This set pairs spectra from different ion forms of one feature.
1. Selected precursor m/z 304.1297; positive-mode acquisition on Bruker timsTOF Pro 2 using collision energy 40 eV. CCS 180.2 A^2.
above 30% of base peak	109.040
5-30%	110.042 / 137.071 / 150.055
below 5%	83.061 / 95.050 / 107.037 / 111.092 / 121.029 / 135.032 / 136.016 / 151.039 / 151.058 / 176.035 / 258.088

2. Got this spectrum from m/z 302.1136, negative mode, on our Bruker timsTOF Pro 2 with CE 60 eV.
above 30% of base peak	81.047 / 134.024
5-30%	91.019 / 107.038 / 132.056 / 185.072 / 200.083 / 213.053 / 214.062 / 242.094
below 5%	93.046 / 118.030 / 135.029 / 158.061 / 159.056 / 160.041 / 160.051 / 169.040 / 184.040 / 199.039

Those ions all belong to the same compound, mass 303.1224 from 304.1297 as [M+H]+, 303.1209 from 302.1136 as [M-H]-.
1. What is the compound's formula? C15H17N3O4
2. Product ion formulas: from the [M+H]+ precursor, 151.039 C8H7O3+; 150.055 C8H8NO2+; 137.071 C7H9N2O+; 109.040 C5H5N2O+; 83.061 C4H7N2+
3. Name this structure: 4-(1-ethyl-3-methyl-1H-pyrazole-5-amido)-2-methoxybenzoic acid
4. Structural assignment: CCn1nc(C)cc1C(=O)Nc1ccc(C(=O)O)c(OC)c1
